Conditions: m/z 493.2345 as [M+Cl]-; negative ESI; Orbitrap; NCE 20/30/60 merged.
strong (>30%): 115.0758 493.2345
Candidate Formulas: C28H39FO2S (-0.8 ppm), C19H41F2N4O2PS (-1.1 ppm), C22H42Cl2F2N2O (+1.9 ppm), C21H42ClF2N2O2P (+2.3 ppm), C27H38O6 (-3.8 ppm); 57 CHNOPSFCl formulas within 5 ppm
Formula: C27H38O6
Class: Steroids and steroid derivatives / Pregnane steroids
Name: prednisolone tebutate
Smiles: O=C1C=CC2(C)C(=C1)CCC1C2C(O)CC2(C)C1CCC2(O)C(=O)COC(=O)CC(C)(C)C
